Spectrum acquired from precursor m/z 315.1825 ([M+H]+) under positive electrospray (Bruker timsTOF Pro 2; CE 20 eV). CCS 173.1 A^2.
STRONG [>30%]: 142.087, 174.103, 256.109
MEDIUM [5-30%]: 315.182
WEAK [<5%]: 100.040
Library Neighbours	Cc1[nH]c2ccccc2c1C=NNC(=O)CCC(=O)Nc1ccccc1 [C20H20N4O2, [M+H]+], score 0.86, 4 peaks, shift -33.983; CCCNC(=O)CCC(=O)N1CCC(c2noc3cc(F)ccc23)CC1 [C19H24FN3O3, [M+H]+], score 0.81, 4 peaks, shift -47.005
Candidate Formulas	C17H22N4O2 (+3.0 ppm), C11H24F2N4O4 (-4.3 ppm), C12H20F2N8 (-8.5 ppm); 28 CHNOPSFCl formulas within 10 ppm
Formula	C17H22N4O2
Fragments	256.109 C14H14N3O2+, 174.103 C10H12N3+, 142.087 C7H12NO2+
Rdbe	9
Smiles	CCCNC(=O)CCC(=O)Nc1ccnn1-c1ccccc1C
Name	N'-[1-(2-methylphenyl)-1H-pyrazol-5-yl]-N-propylbutanediamide
